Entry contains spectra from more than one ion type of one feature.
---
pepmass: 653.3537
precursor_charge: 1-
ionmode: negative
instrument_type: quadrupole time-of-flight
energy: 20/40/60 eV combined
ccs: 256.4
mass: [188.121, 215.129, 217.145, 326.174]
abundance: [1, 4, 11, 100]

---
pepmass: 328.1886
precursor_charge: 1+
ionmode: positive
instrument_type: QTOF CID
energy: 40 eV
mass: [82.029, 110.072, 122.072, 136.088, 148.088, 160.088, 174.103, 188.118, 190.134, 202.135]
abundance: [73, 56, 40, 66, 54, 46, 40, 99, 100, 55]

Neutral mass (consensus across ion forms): 327.1805 from 653.3537 as [2M-H]-; 327.1813 from 328.1886 as [M+H]+
- Elemental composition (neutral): C16H21N7O
- Top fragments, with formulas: from the [M+H]+ precursor, 202.135 C12H16N3+, 190.134 C11H16N3+, 188.118 C11H14N3+, 136.088 C7H10N3+, 110.072 C5H8N3+
- Which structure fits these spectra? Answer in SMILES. Cn1nncc1C(=O)N1CC(c2nc(C3CC3)n[nH]2)C(C2CC2)C1
